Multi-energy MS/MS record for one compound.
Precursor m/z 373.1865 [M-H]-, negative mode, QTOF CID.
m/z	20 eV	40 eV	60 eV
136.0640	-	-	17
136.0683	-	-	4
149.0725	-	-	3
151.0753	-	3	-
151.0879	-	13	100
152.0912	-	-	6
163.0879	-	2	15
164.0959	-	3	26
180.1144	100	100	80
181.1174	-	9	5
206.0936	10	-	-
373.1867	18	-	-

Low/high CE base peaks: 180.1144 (C9H14N3O-) / 151.0879 (C8H11N2O-).
1. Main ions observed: 180.1144 C9H14N3O-; 164.0959 C9H12N2O-; 163.0879 C9H11N2O-; 151.0879 C8H11N2O-; 136.0640 C7H8N2O-
2. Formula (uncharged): C17H25F3N4O2
3. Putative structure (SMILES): C(C)c1n[nH]c(=O)c(CNC(=O)NC2CCC(C(F)(F)F)CC2)c1CC
